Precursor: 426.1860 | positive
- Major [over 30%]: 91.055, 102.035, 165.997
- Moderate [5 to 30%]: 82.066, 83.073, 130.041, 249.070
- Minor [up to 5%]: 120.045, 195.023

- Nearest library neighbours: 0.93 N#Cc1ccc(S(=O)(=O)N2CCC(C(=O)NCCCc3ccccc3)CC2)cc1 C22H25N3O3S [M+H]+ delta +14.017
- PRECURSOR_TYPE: [M+H]+
- Which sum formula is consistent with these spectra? C23H27N3O3S
- What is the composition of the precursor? C23H28N3O3S+
- What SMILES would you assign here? CC(CCc1ccccc1)NC(=O)C1CCN(S(=O)(=O)c2ccc(C#N)cc2)CC1
- Instrument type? Bruker timsTOF Pro 2
- CE: 60 eV
- CCS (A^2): 200.7
